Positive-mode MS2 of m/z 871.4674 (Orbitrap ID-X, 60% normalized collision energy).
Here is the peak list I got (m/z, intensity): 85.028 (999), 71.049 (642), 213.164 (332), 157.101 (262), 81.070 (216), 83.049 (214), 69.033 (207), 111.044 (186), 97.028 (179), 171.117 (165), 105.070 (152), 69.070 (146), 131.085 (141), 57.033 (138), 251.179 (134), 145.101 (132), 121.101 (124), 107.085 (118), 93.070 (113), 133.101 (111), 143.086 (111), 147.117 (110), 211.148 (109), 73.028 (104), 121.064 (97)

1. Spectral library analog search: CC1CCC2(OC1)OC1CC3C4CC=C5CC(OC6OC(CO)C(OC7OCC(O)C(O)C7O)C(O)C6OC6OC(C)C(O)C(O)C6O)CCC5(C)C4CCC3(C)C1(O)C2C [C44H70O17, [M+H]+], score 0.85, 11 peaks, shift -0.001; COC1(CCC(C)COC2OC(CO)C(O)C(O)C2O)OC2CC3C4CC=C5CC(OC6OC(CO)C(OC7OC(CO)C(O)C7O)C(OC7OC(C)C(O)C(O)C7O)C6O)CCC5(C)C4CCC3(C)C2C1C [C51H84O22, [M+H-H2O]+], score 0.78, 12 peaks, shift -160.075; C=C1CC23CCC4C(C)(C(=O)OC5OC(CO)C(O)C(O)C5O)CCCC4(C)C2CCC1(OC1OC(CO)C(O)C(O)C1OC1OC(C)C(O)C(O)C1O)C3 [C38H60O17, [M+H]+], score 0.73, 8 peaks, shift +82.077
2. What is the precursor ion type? [M+H]+
3. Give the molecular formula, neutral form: C44H70O17
4. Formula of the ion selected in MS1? C44H71O17+
5. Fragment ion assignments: 111.044 C6H7O2+; 105.070 C8H9+; 97.028 C5H5O2+; 85.028 C4H5O2+; 83.049 C5H7O+; 81.070 C6H9+; 71.049 C4H7O+; 69.033 C4H5O+
6. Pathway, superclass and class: Terpenoids; Steroids
7. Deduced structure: CC1CCC2(OC1)OC1CC3C4CC=C5CC(OC6OC(CO)C(OC7OC(CO)C(O)C7O)C(O)C6OC6OC(C)C(O)C(O)C6O)CCC5(C)C4CCC3(C)C1(O)C2C
8. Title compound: PolyphyllinH
9. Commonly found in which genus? Paris
